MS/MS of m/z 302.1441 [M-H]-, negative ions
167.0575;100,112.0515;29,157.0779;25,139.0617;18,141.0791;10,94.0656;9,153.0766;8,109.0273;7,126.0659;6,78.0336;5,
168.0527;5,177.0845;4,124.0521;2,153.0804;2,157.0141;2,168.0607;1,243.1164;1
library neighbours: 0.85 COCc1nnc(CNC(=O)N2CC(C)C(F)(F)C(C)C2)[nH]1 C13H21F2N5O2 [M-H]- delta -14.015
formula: C12H19F2N5O2
fragments: 167.0575 C6H7N4O2-, 157.0779 C7H10FN2O-, 139.0617 C5H7N4O-, 112.0515 C4H6N3O-, 94.0656 C6H8N-
rdbe: 5
smiles: COCc1nnc(CNC(=O)N2CCC(F)(F)C(C)C2)[nH]1
instrument: Bruker timsTOF Pro 2
collision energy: 40 eV
ccs: 171.8
